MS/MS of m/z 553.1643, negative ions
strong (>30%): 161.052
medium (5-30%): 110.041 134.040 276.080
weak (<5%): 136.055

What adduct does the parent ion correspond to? [2M-H]-. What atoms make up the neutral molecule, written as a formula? C13H12FN3O3. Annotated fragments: 276.080 C13H11FN3O3-; 161.052 C9H6FN2-. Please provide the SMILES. CC(NC(=O)c1ccn(-c2cccc(F)c2)n1)C(=O)O. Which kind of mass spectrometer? Bruker timsTOF Pro 2. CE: 60 eV. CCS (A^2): 220.8.
